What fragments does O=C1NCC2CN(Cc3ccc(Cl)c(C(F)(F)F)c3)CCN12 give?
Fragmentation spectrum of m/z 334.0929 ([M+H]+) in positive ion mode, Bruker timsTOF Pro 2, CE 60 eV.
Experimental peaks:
- HIGH: 143.0062 [C7H5ClF+] / 158.0343 / 193.0030 [C8H5ClF3+]
- MID: 137.0201 [C8H3F2+] / 138.0278 / 157.0266 [C8H4F3+]
- LOW: 107.0295 / 108.0370 / 132.0184 / 152.9903 [C8H3ClF+] / 172.9966 [C8H4ClF2+]
CCS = 176.4
